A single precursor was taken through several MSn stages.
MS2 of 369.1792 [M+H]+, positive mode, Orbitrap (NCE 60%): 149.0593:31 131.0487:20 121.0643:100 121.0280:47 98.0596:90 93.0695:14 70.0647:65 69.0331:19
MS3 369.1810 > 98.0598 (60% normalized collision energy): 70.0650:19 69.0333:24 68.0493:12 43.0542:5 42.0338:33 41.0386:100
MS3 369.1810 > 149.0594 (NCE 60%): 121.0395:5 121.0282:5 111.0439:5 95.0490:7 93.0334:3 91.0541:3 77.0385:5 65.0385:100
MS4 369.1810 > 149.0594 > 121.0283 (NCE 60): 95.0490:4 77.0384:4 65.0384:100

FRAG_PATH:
C21H25N2O4+ -(C16H17NO3)-> C5H8NO+
C21H25N2O4+ -(C12H16N2O2)-> C9H9O2+ -(C2H4)-> C7H5O2+
{"formula": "C21H24N2O4", "smiles": "CCOc1ccccc1C(=O)N(CN1CCCC1=O)c1ccccc1OC"}
